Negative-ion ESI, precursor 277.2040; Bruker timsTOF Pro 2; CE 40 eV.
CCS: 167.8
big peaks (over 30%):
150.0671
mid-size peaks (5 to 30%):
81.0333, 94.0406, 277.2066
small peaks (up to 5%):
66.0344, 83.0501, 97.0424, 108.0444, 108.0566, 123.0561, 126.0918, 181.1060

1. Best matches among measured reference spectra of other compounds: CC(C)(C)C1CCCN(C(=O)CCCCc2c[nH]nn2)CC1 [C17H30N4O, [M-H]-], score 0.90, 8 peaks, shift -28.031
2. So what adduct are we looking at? [M-H]-
3. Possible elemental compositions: C15H26N4O (+2.2 ppm), C13H31N2O2P (-3.7 ppm), C14H31ClN2O (-4.4 ppm), C14H30O5 (+7.0 ppm), C8H23FN10 (+7.8 ppm); 7 CHNOPSFCl formulas within 10 ppm
4. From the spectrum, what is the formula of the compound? C15H26N4O
5. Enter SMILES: CC1CCC(N(C)C(=O)CCCCc2c[nH]nn2)CC1
